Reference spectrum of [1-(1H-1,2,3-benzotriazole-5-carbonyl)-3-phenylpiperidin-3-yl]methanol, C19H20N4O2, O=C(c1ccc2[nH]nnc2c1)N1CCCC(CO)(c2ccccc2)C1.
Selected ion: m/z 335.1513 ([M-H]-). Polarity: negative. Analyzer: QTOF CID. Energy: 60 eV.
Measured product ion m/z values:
strong (>30%): 89.028 90.036 117.034 173.047 303.128
medium (5-30%): 145.040 187.062
weak (<5%): 102.036 115.030 118.048 131.086 145.028 304.124
